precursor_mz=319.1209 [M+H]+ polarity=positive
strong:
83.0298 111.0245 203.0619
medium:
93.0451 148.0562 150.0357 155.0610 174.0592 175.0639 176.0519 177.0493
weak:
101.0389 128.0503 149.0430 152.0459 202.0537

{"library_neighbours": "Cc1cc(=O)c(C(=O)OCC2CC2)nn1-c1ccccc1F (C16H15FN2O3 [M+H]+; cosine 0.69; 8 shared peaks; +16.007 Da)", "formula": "C15H15FN4O3", "precursor_ion": "C15H16FN4O3+", "fragments": "203.0619 C11H8FN2O+, 176.0519 C10H7FNO+, 174.0592 C10H7FN2+, 150.0357 C8H5FNO+, 93.0451 C5H5N2+", "groups": "methoxy, benzene ring, pyrrolidine, aryl fluoride", "smiles": "COC1CC(c2nc(C)no2)N(c2nc3cc(F)ccc3o2)C1", "instrument": "Bruker timsTOF Pro 2", "collision_energy": "60 eV", "ccs": "168.6"}
